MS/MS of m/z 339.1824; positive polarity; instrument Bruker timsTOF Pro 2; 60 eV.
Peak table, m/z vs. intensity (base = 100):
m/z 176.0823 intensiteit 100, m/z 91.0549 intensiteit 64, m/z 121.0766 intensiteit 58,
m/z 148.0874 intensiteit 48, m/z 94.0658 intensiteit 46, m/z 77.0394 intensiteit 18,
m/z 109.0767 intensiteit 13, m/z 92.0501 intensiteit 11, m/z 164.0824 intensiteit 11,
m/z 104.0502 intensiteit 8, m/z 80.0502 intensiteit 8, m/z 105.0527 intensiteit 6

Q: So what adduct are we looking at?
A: [M+H]+
Q: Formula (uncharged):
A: C19H22N4O2
Q: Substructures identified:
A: amide, benzene ring, pyrazole, pyrimidine
Q: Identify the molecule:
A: N-({5,7-dimethyl-2-oxo-1H,2H-pyrazolo[1,5-a]pyrimidin-6-yl}methyl)-2-methyl-3-phenylpropanamide
Q: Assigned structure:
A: Cc1nc2cc(=O)[nH]n2c(C)c1CNC(=O)C(C)Cc1ccccc1
